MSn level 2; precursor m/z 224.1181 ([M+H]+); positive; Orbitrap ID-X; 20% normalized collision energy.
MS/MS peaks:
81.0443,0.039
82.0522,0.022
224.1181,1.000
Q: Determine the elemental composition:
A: C14H13N3
Q: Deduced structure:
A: N#Cc1ccc(C2CCCc3cncn32)cc1
Q: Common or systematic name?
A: Fadrozole
